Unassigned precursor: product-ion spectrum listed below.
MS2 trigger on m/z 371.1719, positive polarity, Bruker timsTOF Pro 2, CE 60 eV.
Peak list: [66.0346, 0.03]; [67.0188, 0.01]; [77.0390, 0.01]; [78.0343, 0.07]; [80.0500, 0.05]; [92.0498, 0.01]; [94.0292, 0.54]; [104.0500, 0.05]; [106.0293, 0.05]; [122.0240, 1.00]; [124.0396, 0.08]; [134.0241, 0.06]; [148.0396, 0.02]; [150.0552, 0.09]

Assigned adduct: [M+H]+. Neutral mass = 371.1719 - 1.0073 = 370.1646 Da.
Note: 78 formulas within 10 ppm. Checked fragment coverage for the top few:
C12H22N10O2S -0.5 ppm, 100%
C19H22N4O4 +1.4 ppm, 100%
C16H23FN4O5 -1.7 ppm, 100%
C17H27N2O5P -3.1 ppm, 100%
C18H27ClN2O4 -3.5 ppm, 100%
Equal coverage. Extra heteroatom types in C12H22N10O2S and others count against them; C19H22N4O4 stands (+1.4 ppm, RDBE 11).
Annotated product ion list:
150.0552 C8H8NO2+, loss of C11H15N3O2
134.0241 C7H4NO2+, loss of C12H19N3O2
124.0396 C6H6NO2+, loss of C13H17N3O2
122.0240 C6H4NO2+, loss of C13H19N3O2
106.0293 C6H4NO+, loss of C13H19N3O3
94.0292 C5H4NO+, loss of C14H19N3O3
78.0343 C5H4N+, loss of C14H19N3O4
Likely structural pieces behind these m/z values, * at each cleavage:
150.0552 *C(=O)c1cccnc1OCC
134.0241 *COc1ncccc1C(*)=O
124.0396 *Oc1ncccc1C(*)=O
122.0240 *Oc1ncccc1C(*)=O
Best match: 5-[2-(2-ethoxypyridine-3-carbonyl)-2-azabicyclo[2.1.1]hexan-5-yl]-N,N-dimethyl-1,3-oxazole-4-carboxamide (C19H22N4O4), SMILES CCOc1ncccc1C(=O)N1CC2CC1C2c1ocnc1C(=O)N(C)C
